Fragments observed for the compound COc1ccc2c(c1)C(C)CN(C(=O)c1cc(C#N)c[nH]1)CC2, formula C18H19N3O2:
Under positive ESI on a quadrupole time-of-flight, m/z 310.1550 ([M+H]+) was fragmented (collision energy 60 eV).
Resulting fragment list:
m/z (Th),int,Ion
135.081,100.0,C9H11O+
105.071,89.2,C8H9+
91.055,49.4,C7H7+
160.089,47.5,C9H10N3+
103.055,46.3,C8H7+
145.066,41.0,C10H9O+
119.025,35.9,C6H3N2O+
117.071,26.2,C9H9+
159.081,26.2,C11H11O+
121.065,26.0,C8H9O+
146.073,25.3,C8H8N3+
77.039,22.7,C6H5+
91.029,21.6,C5H3N2+
115.055,20.1,C9H7+
79.055,18.8,C6H7+
131.050,18.6,C9H7O+
Ion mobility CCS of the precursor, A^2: 174.8
